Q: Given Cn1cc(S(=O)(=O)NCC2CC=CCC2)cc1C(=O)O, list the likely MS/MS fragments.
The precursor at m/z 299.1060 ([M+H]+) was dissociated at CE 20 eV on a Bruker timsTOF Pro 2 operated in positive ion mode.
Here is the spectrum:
95.0865; 7 = C7H11+
140.0350; 9
172.0074; 2 = C6H6NO3S+
188.0020; 100 = C6H6NO4S+
217.0288; 8 = C7H9N2O4S+
299.1078; 4 = C13H19N2O4S+
CCS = 194.4
